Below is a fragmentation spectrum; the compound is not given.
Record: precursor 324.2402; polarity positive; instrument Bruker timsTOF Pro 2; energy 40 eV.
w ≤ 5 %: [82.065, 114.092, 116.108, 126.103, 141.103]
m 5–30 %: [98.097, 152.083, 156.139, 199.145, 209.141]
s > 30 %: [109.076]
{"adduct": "[M+H]+", "formula": "C16H29N5O2", "smiles": "CC1CN(C(C)CNC(=O)NCCc2cnn(C)c2)CC(C)O1"}
